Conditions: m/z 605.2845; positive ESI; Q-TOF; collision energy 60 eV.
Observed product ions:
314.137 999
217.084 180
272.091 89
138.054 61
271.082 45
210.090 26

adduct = [2M+Na]+
formula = C16H21NO4
smiles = CC(C)Oc1ccccc1CC(=O)N1CCCC1C(=O)O
name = (2R)-1-{2-[2-(propan-2-yloxy)phenyl]acetyl}pyrrolidine-2-carboxylic acid
